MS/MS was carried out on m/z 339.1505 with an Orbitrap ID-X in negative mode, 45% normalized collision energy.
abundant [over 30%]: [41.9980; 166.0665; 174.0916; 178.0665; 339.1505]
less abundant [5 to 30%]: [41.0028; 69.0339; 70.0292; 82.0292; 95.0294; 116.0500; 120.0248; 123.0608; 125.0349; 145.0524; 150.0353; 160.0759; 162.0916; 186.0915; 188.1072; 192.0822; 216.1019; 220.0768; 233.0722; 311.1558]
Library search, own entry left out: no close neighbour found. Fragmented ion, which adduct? [M-H]-. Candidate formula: C20H21FN2O2. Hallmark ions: 41.9980 = cyanate. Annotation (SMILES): Cc1ccc(CN2CC(C(=O)CNc3ccc(F)cc3)CC2=O)cc1.
